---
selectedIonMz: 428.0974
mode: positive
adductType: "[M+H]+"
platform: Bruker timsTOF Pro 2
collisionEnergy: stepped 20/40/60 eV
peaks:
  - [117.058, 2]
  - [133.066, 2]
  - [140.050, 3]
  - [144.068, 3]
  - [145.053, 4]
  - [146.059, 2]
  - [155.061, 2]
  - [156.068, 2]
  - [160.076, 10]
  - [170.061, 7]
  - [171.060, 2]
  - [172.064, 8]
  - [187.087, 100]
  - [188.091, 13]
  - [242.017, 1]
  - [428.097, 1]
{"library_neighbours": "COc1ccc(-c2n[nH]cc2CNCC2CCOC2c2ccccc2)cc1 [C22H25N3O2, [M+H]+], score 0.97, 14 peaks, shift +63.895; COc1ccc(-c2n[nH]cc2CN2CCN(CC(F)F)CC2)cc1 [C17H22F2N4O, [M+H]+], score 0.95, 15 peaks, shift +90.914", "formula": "C21H22BrN3O2", "fragments": "187.087 C11H11N2O+, 172.064 C10H8N2O+, 160.076 C10H10NO+", "rdbe": "12", "groups": "methoxy, tertiary amine, benzene ring, morpholine, pyrazole, aryl bromide", "smiles": "COc1ccc(-c2n[nH]cc2CN2CCOC(c3ccccc3Br)C2)cc1"}
